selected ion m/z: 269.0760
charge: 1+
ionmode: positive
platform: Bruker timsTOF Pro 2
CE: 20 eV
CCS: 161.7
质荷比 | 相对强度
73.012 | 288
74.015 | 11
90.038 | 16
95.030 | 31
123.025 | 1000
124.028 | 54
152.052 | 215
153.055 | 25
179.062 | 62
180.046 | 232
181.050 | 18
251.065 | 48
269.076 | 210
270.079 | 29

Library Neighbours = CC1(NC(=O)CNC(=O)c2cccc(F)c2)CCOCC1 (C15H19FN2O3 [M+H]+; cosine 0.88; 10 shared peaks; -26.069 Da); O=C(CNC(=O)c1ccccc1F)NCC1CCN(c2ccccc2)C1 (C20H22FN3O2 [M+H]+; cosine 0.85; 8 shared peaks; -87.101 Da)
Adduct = [M+H]+
Candidate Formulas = C10H7F3N6 (+1.1 ppm), C12H13FN2O2S (+2.0 ppm), C7H9ClN10 (-4.8 ppm), C14H11F3O2 (-8.9 ppm); 31 CHNOPSFCl formulas within 10 ppm
Formula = C12H13FN2O2S
Fragments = 251.065 C12H12FN2OS+; 180.046 C9H7FNO2+; 179.062 C9H8FN2O+; 152.052 C8H7FNO+; 123.025 C7H4FO+; 95.030 C6H4F+; 73.012 C3H5S+
Smiles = O=C(CNC(=O)c1ccc(F)cc1)NC1CSC1
